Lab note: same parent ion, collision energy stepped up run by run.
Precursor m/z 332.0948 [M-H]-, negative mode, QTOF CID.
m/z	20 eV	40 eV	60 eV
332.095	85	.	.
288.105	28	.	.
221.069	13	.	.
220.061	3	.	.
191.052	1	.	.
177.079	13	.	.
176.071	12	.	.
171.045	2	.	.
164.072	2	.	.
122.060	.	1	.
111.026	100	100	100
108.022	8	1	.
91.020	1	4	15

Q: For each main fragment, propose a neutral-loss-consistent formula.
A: 288.105 C16H15FNO3-, 221.069 C11H11NO4-, 177.079 C10H11NO2-, 176.071 C10H10NO2-, 111.026 C6H4FO-
Q: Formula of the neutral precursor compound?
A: C17H16FNO5
Q: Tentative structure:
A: c1(COc2ccc(F)cc2)ccc(C(=O)N2CCCC2C(=O)O)o1
